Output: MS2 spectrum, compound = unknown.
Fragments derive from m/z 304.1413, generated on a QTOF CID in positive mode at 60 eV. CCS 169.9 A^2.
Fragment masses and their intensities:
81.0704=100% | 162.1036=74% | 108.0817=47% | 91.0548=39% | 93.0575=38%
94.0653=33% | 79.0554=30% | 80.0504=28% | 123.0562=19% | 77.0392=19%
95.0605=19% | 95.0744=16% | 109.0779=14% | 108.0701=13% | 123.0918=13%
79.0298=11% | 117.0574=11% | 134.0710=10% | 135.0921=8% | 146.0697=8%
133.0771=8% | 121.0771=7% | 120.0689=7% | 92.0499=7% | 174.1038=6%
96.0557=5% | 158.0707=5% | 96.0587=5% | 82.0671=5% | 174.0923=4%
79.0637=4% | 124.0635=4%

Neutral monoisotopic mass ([M+H]+): 304.1413 - 1.0073 = 303.1340 Da
Taking C14H17N5O3 from the 29 candidates at 10 ppm (+2.9 ppm error, RDBE 9).
Formulas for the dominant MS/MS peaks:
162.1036 C9H12N3+, loss of C5H6N2O3
123.0562 C6H7N2O+, loss of C8H11N3O2
95.0744 C6H9N+, loss of C8H9N4O3
95.0605 C5H7N2+, loss of C9H11N3O3
94.0653 C6H8N+, loss of C8H10N4O3
81.0704 C6H9+, loss of C8H9N5O3
80.0504 C5H6N+, loss of C9H12N4O3
79.0554 C6H7+, loss of C8H11N5O3
77.0392 C6H5+, loss of C8H13N5O3
Each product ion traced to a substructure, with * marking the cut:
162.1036 *c1cnc(N2CCCC(*)C2)cn1
95.0744 *CC1CCCN(*)C1
94.0653 *CC1CCCN(*)C1
80.0504 *C1CCCN(*)C1
Candidate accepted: Cc1nc(CC2CCCN(c3cnc(C(=O)O)cn3)C2)no1, C14H17N5O3.
The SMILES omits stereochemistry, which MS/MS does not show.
